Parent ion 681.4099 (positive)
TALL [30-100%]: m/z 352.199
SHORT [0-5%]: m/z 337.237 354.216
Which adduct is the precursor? [2M+Na]+
Candidate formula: C19H27N3O2
How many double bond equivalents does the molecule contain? 8
MS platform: Bruker timsTOF Pro 2
Which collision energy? 20 eV
CCS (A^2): 265.4
